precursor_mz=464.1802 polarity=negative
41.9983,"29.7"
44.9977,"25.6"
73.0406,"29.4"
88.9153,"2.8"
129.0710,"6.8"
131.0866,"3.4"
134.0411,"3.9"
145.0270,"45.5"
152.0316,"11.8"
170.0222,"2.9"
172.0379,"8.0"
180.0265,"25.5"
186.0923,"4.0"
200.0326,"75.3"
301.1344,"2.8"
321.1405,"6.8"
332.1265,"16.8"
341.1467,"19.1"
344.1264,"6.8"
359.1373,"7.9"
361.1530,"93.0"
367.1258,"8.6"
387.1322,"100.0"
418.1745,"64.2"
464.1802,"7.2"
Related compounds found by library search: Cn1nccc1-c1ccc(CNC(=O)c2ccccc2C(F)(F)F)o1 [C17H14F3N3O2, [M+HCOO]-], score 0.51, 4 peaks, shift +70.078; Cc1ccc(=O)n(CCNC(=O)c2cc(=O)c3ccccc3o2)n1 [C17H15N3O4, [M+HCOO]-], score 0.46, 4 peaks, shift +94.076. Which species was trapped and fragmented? [M+HCOO]-. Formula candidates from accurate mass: C22H24F3N3O2 (-0.2 ppm), C19H31ClFN3O2S (+2.5 ppm), C15H30FNO11 (+4.1 ppm); 61 CHNOPSFCl formulas within 5 ppm. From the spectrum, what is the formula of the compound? C22H24F3N3O2. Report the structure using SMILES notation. CNC(=O)N1CCCC(c2cccc(C(=O)NCc3ccc(C(F)(F)F)cc3)c2)C1. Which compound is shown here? N-METHYL-3-[3-({[4-(TRIFLUOROMETHYL)PHENYL]METHYL}CARBAMOYL)PHENYL]PIPERIDINE-1-CARBOXAMIDE. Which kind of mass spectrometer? Orbitrap ID-X, MSn scans merged into one pseudo-MS2. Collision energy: stepped or merged NCE 15/20/40/60.
